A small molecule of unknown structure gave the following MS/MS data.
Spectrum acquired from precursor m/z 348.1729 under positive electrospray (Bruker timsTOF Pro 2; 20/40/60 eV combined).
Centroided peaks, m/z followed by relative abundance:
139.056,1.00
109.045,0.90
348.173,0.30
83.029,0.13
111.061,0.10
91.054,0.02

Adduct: [M+H]+
Formula: C18H22FN3O3
Smiles: COc1ccc(F)cc1CN1CCN(C(=O)c2c(C)noc2C)CC1
Name: 1-(3,5-dimethyl-1,2-oxazole-4-carbonyl)-4-[(5-fluoro-2-methoxyphenyl)methyl]piperazine
